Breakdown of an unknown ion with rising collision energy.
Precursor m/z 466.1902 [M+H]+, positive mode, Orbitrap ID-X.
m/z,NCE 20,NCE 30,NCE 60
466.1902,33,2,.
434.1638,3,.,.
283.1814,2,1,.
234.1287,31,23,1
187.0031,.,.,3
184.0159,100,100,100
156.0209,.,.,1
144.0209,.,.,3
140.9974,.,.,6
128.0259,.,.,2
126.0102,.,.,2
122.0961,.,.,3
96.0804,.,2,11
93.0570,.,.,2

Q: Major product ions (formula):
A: 234.1287 C14H17FNO+; 184.0159 C8H7ClNO2+; 96.0804 C6H10N+
Q: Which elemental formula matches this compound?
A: C23H29ClFN3O4
Q: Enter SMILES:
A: COc1cc(N)c(Cl)cc1C(=O)NC1CCN(CCCOc2ccc(F)cc2)CC1OC
Q: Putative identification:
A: cisapride
